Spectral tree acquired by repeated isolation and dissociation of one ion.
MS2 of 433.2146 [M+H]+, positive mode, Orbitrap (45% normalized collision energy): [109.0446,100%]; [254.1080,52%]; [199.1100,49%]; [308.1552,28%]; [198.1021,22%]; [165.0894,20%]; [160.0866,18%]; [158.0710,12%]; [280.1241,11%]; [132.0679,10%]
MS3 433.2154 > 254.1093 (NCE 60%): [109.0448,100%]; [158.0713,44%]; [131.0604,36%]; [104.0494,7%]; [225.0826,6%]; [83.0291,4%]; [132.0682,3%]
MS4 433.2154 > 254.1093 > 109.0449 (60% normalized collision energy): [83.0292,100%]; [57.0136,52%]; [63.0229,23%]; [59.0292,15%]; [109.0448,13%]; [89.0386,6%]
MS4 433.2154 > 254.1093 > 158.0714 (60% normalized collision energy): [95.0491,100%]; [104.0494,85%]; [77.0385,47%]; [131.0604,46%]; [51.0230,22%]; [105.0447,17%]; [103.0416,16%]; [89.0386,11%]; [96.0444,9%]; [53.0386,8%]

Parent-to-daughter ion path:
C24H26FN6O+ -(C9H13N3O)-> C15H13FN3+ -(C8H7N3)-> C7H6F+
C24H26FN6O+ -(C9H13N3O)-> C15H13FN3+ -(C6H5F)-> C9H8N3+
FORMULA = C24H25FN6O
CLASS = Benzimidazoles
SMILES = CN(c1nccc(=O)[nH]1)C1CCN(c2nc3ccccc3n2Cc2ccc(F)cc2)CC1
NAME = Mizolastine
